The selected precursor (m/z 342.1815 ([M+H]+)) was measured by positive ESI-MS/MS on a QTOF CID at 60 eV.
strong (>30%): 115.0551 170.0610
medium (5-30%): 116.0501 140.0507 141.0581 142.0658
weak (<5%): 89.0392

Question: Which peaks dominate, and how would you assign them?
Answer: 170.0610 C11H8NO+; 142.0658 C10H8N+; 141.0581 C10H7N+; 140.0507 C10H6N+; 116.0501 C8H6N+; 115.0551 C9H7+; 89.0392 C7H5+
Question: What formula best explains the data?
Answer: C19H23N3O3
Question: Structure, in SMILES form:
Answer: CNC(=O)C1(COC)CCCN1C(=O)c1ccc(C2(C#N)CC2)cc1
